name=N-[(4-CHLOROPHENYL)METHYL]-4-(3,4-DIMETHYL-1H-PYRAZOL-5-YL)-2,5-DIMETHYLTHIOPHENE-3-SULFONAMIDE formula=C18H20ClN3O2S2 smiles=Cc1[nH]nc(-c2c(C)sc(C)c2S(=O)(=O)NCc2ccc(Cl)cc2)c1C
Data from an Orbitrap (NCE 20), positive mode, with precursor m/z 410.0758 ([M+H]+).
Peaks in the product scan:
tall (>30%): 125.015 [C7H6Cl+] / 269.041 [C11H13N2O2S2+] / 410.075 [C18H21ClN3O2S2+] | medium (5-30%): 331.103
